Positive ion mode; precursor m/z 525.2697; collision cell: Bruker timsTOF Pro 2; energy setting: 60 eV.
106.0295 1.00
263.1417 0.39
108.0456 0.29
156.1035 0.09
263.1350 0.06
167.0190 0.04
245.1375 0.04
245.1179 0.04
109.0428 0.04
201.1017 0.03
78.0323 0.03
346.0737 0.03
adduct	[2M+H]+
formula	C14H18N2O3
fragments	156.1035 C8H14NO2+; 108.0456 C6H6NO+; 106.0295 C6H4NO+
name	3-[1-(pyridine-3-carbonyl)piperidin-3-yl]propanoic acid
smiles	O=C(O)CCC1CCCN(C(=O)c2cccnc2)C1
